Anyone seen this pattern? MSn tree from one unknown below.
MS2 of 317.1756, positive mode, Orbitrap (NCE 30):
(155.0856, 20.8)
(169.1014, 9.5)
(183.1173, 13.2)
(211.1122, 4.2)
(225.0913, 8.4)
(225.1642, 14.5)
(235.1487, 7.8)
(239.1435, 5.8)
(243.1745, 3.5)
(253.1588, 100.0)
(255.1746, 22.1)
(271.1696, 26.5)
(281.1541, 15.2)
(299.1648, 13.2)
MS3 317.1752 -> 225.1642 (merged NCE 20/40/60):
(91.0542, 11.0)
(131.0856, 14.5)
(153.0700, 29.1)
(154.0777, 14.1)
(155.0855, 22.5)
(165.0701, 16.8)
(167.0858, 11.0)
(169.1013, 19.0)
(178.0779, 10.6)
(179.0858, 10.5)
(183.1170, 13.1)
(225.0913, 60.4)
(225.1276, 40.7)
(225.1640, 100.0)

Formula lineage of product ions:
C19H25O4+ -(C2H4O4)-> C17H21+
{"adduct": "[M+H]+", "formula": "C19H24O4", "smiles": "C=CC1(C)C=C2C(=O)OC(=O)C3=C(CCCC3(C)C)C2(O)CC1"}
